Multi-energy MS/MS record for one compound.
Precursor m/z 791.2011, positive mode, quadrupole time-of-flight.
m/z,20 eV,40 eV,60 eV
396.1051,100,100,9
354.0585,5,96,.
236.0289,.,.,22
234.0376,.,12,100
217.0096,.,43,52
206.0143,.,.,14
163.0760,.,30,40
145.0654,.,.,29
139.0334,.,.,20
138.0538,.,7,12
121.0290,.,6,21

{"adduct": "[2M+H]+", "fragments": "145.0654 C10H9O+; 139.0334 C6H7N2S+", "formula": "C17H21N3O4S2", "smiles": "CC(C)Oc1ccccc1C(=O)N1CCc2nc(NS(C)(=O)=O)sc2C1"}
